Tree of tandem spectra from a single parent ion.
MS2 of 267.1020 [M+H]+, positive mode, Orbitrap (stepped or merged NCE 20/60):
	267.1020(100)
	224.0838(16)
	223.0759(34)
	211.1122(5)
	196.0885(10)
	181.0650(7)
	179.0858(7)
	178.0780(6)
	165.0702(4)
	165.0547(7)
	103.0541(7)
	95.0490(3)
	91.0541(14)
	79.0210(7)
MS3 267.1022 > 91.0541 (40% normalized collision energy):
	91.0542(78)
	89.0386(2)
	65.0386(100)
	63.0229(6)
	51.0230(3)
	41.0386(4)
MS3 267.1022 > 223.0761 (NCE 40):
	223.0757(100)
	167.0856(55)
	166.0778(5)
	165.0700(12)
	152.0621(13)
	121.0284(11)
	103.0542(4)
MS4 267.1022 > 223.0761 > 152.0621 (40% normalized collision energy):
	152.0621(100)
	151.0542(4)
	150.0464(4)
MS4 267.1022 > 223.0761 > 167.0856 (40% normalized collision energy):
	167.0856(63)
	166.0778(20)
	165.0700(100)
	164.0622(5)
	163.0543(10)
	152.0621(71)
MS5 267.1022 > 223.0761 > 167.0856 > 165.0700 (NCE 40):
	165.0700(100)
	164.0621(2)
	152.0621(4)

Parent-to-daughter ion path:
C17H15O3+ -(C2H4O)-> C15H11O2+ -(C2O2)-> C13H11+ -(H2)-> C13H9+
Which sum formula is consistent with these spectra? C17H14O3. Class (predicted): Isoflavonoids / O-methylated isoflavonoids. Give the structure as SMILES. COc1cc(C)c2c(=O)c(-c3ccccc3)coc2c1. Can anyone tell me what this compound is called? 5-Methyl-7-methoxyisoflavone.
